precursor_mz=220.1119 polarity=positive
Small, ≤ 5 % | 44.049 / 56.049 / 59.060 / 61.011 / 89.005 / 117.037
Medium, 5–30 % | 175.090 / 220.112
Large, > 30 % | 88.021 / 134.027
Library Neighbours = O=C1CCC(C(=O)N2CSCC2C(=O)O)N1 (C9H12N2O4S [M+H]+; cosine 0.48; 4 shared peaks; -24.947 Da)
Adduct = [M+H]+
Formula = C8H17N3O2S
Fragments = 175.090 C7H15N2OS+, 134.027 C4H8NO2S+, 88.021 C3H6NS+, 59.060 C2H7N2+
Class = Organic acids and derivatives > Carboxylic acids and derivatives
Smiles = CC(N)=NCCSCCC(N)C(=O)O
Instrument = Orbitrap ID-X
Collision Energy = merged NCE 20/30/60
